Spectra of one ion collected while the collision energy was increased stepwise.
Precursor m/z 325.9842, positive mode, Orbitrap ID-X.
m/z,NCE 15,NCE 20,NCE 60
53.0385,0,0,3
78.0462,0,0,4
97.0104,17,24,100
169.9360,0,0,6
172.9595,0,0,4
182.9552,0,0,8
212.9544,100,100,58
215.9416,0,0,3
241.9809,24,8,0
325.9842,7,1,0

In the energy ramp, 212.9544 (C8H6BrO2+) starts as the base peak and 97.0104 (C5H5S+) ends as it.
Q: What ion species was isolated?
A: [M+H]+
Q: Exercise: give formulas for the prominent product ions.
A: 241.9809 C9H9BrNO2+, 212.9544 C8H6BrO2+, 97.0104 C5H5S+
Q: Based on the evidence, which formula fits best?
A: C13H12BrNO2S
Q: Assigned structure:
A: COc1ccc(Br)cc1C(=O)NCc1cccs1
